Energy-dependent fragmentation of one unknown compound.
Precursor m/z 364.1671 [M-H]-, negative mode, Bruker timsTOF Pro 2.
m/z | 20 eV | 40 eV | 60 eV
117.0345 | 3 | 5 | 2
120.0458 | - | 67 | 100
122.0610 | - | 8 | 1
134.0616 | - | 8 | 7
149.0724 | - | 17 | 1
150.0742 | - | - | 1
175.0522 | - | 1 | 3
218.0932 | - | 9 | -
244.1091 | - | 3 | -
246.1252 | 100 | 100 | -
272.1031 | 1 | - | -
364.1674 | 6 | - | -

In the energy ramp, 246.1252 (C13H16N3O2-) starts as the base peak and 120.0458 (C7H6NO-) ends as it.
Predicted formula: C21H23N3O3. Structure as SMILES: C(=O)(Cc1ccccc1)N1CCCC1C(=O)NCc1ccc(C(N)=O)cc1.
